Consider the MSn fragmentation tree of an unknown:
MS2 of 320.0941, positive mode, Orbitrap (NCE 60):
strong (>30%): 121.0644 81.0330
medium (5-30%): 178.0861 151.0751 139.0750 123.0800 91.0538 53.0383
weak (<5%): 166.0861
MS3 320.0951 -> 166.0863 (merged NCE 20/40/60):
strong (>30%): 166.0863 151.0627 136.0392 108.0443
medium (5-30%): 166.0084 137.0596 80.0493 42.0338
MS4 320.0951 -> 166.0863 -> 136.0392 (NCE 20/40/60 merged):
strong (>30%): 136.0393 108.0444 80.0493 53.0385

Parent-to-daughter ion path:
C16H18NO4S+ -(C7H6O2S)-> C9H12NO2+ -(C2H6)-> C7H6NO2+
1. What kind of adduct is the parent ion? [M+H]+
2. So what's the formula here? C16H17NO4S
3. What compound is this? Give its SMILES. COc1ccc(OC)c(C2SCC(=O)N2Cc2ccco2)c1
